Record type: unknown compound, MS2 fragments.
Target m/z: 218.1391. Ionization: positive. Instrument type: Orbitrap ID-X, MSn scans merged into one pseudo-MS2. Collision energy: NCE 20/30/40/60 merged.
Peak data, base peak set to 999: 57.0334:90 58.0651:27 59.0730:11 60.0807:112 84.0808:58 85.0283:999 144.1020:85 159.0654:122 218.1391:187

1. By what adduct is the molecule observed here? [M]+
2. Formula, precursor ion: C10H20NO4+
3. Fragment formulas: 159.0654 C7H11O4+; 85.0283 C4H5O2+; 60.0807 C3H10N+
4. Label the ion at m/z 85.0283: C4H5O2+
5. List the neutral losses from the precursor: C3H9N (trimethylamine) to 159.0654
6. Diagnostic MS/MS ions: 85.0283 = acylcarnitine marker, 60.0807 = protonated trimethylamine, 58.0651 = dimethyliminium
7. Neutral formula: C10H20NO4+
8. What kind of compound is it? Fatty acid esters
9. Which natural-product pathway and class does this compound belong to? Fatty acids > Fatty esters
10. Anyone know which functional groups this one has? carboxylic acid; ester; quaternary ammonium
11. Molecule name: Propionyl-L-Carnitine
12. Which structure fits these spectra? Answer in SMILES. CCC(=O)OC(CC(=O)O)C[N+](C)(C)C
